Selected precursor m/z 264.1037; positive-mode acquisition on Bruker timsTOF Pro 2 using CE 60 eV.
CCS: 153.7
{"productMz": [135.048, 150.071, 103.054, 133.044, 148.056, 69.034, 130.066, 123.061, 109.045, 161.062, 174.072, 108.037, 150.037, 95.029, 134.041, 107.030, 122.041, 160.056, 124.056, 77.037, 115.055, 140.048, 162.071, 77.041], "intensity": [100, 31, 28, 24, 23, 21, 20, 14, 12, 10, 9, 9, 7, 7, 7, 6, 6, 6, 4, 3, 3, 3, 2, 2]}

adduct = [M+H]+
neutral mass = 263.0958
candidate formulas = C11H15F2NO4 (-1.9 ppm), C14H14FNO3 (+2.5 ppm), C9H15ClFN5O (+5.7 ppm), C12H11F2N5 (-6.9 ppm); 19 CHNOPSFCl formulas within 10 ppm
formula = C14H14FNO3
fragments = 150.071 C9H9FN+, 135.048 C8H6FN+, 103.054 C8H7+
diagnostic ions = 109.045 = fluorobenzyl
smiles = O=C(O)C1Cc2cc(F)ccc2N(C(=O)C2CC2)C1
name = 1-cyclopropanecarbonyl-6-fluoro-1,2,3,4-tetrahydroquinoline-3-carboxylic acid
